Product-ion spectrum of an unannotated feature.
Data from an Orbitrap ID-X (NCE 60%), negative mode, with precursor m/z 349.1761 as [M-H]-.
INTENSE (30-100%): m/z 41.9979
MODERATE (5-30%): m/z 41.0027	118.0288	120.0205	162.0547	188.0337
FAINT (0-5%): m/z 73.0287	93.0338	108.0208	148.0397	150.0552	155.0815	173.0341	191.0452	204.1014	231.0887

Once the [M-H]- adduct is accounted for, M = 349.1761 + 1.0073 = 350.1834 Da.
Within 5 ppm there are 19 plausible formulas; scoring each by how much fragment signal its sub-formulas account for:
C16H28F2N2O2S -1.7 ppm, 79%
C11H23FN8O4 +2.1 ppm, 71%
C18H26N2O5 -2.3 ppm, 100%
C11H26N8O3S -4.2 ppm, 72%
The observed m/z 162.0547 matches C9H8NO2-, which is contained in C18H26N2O5 and absent from C16H28F2N2O2S.
C18H26N2O5 was retained as the molecular formula: -2.3 ppm, RDBE 7, best fragment agreement.
Subformula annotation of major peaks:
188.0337 C10H6NO3-, loss of C8H19NO2
162.0547 C9H8NO2-, loss of C9H17NO3
118.0288 C7H4NO-, loss of C11H21NO4
41.9979 CNO-, loss of C17H25NO4; cyanate
41.0027 C2HO-, loss of C16H24N2O4
Substructures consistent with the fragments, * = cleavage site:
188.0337 *C(=O)C(*)NC(=O)c1ccc(OC)cc1
162.0547 *C(*)NC(=O)c1ccc(OC)cc1
118.0288 *NC(=O)c1ccc(*)cc1
The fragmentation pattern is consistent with COC(=O)CCNC(=O)C(CC(C)C)NC(=O)c1ccc(OC)cc1, formula C18H26N2O5.
